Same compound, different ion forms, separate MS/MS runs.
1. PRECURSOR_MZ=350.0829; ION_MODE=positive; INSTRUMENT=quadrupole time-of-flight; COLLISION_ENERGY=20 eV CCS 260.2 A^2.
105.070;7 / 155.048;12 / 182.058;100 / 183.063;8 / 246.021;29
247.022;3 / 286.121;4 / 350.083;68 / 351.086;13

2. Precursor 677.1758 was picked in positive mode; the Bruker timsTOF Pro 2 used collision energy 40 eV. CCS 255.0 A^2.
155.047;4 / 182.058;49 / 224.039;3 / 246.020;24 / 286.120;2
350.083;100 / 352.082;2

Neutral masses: 327.0937 from 350.0829 as [M+Na]+; 327.0933 from 677.1758 as [2M+Na]+.
Molecular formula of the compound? C18H17NO3S. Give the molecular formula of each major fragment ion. from the [M+Na]+ precursor, 246.021 C10H9NNaO3S+; 182.058 C10H9NNaO+; 105.070 C8H9+. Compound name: 5-phenyl-3-[(1-phenylethanesulfonyl)methyl]-1,2-oxazole. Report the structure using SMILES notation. CC(c1ccccc1)S(=O)(=O)Cc1cc(-c2ccccc2)on1.
